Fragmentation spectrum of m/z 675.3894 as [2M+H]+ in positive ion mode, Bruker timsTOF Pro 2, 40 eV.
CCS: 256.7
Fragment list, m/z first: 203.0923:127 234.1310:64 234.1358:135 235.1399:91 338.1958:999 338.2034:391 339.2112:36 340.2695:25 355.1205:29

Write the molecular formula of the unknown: C19H23N5O. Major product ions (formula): 338.1958 C19H24N5O+; 234.1358 C11H16N5O+; 203.0923 C10H11N4O+. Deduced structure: c1c(-c2nn(CC)cc2C(=O)N(C)C(C)c2ccccc2)cnn1C.
